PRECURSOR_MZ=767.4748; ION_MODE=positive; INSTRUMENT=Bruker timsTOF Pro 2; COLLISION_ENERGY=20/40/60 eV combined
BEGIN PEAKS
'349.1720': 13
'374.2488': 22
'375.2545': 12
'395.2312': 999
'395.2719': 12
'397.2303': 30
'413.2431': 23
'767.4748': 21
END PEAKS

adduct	[2M+Na]+
formula	C22H32N2O3
fragments	395.2312 C22H32N2NaO3+
